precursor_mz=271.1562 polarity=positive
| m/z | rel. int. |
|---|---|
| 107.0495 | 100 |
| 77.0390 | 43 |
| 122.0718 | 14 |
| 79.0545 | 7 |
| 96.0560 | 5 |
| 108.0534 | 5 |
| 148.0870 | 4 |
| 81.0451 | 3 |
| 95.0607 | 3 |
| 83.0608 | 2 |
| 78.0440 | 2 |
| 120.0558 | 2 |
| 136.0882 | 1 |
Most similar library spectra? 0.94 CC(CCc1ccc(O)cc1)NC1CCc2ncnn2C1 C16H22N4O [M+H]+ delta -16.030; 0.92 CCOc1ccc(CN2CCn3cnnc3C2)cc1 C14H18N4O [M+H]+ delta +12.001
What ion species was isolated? [M+H]+
Elemental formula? C15H18N4O
Going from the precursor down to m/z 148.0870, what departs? C7H9NO
Which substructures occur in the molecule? phenol; tertiary amine; benzene ring; piperazine
Identify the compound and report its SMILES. Oc1ccc(CN2CCN(c3cccnn3)CC2)cc1
MS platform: Bruker timsTOF Pro 2
Collision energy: 60 eV
CCS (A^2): 164.3
